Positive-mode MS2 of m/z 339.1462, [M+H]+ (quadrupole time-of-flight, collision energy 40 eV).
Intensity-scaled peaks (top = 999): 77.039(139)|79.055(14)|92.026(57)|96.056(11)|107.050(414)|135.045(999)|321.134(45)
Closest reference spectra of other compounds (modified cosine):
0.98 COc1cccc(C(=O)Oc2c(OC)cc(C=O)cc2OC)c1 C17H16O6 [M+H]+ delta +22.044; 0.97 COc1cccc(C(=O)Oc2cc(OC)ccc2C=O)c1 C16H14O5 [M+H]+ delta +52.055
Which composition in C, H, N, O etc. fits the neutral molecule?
C18H18N4O3
Characteristic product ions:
135.045 = methylenedioxybenzyl or methoxybenzoyl; 77.039 = phenyl
Unsaturation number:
12
Substructures:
amide; methoxy; benzene ring
2D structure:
COc1cccc(C(=O)Nc2cccc(OCCn3cncn3)c2)c1
